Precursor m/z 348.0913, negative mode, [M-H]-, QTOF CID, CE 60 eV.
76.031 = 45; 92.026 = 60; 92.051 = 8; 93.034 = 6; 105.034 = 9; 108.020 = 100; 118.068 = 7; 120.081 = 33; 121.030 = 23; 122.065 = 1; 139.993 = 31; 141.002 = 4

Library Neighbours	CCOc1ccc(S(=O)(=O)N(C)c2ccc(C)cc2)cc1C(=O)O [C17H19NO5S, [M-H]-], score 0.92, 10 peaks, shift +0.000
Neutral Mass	349.0984
Formula	C17H19NO5S
Fragments	108.020 C6H4O2-, 92.026 C6H4O-, 76.031 C6H4-
Smiles	O(CC)c1ccc(S(=O)(=O)N(CC)c2ccccc2)cc1C(=O)O
